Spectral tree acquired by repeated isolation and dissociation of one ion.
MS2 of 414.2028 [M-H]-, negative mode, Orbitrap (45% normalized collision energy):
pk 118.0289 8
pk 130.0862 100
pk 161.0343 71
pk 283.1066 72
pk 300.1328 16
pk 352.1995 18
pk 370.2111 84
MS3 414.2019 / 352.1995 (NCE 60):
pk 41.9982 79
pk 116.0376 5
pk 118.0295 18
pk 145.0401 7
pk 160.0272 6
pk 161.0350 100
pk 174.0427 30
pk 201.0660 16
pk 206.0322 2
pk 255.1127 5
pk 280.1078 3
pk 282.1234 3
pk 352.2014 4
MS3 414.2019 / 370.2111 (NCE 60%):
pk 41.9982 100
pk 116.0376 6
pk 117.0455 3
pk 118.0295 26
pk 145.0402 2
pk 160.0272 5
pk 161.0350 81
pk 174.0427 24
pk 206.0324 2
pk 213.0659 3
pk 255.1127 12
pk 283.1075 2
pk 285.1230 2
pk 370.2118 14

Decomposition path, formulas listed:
C22H28N3O5-, minus CO2 gives C21H28N3O3-
1. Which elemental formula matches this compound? C22H29N3O5
2. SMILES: CC(C)CC(NC(=O)C1CCC(Cn2c(=O)[nH]c3ccccc3c2=O)CC1)C(=O)O
